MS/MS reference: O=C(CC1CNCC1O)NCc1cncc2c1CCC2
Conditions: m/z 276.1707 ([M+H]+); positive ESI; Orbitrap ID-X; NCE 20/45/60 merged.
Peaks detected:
mz_array = [68.049, 82.065, 110.060, 117.057, 131.073, 132.080, 149.107, 276.171]
intensity_array = [277, 146, 176, 82, 64, 884, 138, 999]
